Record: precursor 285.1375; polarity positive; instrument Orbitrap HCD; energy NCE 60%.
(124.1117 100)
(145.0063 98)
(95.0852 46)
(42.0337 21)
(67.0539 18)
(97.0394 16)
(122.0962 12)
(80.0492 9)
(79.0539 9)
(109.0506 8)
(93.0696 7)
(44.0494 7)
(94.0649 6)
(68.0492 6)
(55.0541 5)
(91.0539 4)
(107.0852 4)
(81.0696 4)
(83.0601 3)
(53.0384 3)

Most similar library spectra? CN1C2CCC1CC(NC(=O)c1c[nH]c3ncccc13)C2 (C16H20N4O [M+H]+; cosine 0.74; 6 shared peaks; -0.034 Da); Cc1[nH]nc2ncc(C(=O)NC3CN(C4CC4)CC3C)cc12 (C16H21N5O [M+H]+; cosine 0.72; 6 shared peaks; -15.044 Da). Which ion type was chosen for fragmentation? [M+H]+. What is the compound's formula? C12H20N4O2S. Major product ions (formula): 145.0063 C4H5N2O2S+; 124.1117 C8H14N+; 95.0852 C7H11+; 67.0539 C5H7+; 42.0337 C2H4N+. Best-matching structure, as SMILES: Cc1[nH]ncc1S(=O)(=O)N1CC2CCCC(N)C2C1.
